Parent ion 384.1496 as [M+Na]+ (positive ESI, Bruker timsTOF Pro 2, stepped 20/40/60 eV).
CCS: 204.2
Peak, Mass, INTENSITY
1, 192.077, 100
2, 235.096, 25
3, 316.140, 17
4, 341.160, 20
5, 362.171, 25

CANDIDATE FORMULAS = C19H21F2N3O2 (+0.5 ppm), C25H19N3 (+6.9 ppm), C17H29ClNO3P (+8.4 ppm); 64 CHNOPSFCl formulas within 10 ppm
FORMULA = C19H21F2N3O2
GROUPS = amide; benzene ring; pyrrolidine; aryl fluoride
SMILES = Cc1nnc(C23CCC2CCN3C(=O)CCCc2c(F)cccc2F)o1
